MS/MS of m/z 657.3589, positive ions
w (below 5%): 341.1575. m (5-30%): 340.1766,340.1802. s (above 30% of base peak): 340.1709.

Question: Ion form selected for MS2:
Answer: [2M+Na]+
Question: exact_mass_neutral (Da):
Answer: 317.1852
Question: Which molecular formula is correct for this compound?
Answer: C16H23N5O2
Question: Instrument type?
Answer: Bruker timsTOF Pro 2
Question: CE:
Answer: 40 eV
Question: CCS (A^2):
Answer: 262.7
